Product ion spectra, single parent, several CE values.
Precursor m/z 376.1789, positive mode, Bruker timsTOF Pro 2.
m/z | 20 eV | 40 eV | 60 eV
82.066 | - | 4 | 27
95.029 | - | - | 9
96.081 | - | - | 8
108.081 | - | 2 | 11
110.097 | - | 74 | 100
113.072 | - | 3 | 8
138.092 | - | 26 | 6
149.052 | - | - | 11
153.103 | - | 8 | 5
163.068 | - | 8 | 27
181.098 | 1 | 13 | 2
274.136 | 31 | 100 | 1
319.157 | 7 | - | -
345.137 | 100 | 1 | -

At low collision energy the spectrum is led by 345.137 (C17H18FN4O3+); at high energy, 110.097 (C7H12N+) takes over.
- Adduct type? [M+H]+
- Product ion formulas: 345.137 C17H18FN4O3+, 274.136 C15H17FN3O+, 163.068 C9H8FN2+, 149.052 C8H6FN2+, 110.097 C7H12N+, 108.081 C7H10N+, 82.066 C5H8N+
- Which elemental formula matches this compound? C18H22FN5O3
- Give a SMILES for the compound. CNC(=O)NC(=O)C(C)N1CCCC(c2nc(-c3cccc(F)c3)no2)C1
